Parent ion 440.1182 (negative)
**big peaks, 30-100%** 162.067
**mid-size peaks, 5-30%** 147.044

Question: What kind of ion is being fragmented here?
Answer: [M+HCOO]-
Question: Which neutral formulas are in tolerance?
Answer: C17H16F3N5O3 (-1.3 ppm), C21H24Cl2FNO (-4.8 ppm), C17H25ClF2NO3P (-7.3 ppm), C13H23Cl2N7O3 (-10.0 ppm); 144 CHNOPSFCl formulas within 10 ppm
Question: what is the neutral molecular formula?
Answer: C17H16F3N5O3
Question: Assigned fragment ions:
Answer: 162.067 C8H8N3O-
Question: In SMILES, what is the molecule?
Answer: Cn1nc(-c2ccco2)cc1NC(=O)NCc1ccc(OCC(F)(F)F)nc1
Question: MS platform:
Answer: Bruker timsTOF Pro 2
Question: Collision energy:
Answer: 40 eV
Question: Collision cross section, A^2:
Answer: 284.1
